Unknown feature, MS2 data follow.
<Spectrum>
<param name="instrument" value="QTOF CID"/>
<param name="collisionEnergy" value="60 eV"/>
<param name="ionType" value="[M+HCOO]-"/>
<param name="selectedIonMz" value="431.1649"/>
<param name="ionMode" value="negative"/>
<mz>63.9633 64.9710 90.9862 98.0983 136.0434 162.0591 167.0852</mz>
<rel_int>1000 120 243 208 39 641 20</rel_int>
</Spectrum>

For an [M+HCOO]- ion, the uncharged species has mass 431.1649 - 44.9982 = 386.1667 Da.
100 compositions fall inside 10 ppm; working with C21H26N2O3S (+0.7 ppm; RDBE 10).
Fragment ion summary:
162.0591 C6H12NO2S-, loss of C16H15NO3
136.0434 C4H10NO2S-, loss of C18H17NO3
98.0983 C6H12N-, loss of C16H15NO5S
90.9862 C2H3O2S-, loss of C20H24N2O3
64.9710 HO2S-, loss of C22H26N2O3
63.9633 O2S-, loss of C22H27N2O3
Annotated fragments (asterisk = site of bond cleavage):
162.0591 *N1CCS(=O)(=O)CC(C)C1
So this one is 6-methyl-N-({2-methyl-[1,1'-biphenyl]-4-yl}methyl)-1,1-dioxo-1lambda6,4-thiazepane-4-carboxamide, C21H26N2O3S, with SMILES Cc1cc(CNC(=O)N2CCS(=O)(=O)CC(C)C2)ccc1-c1ccccc1.
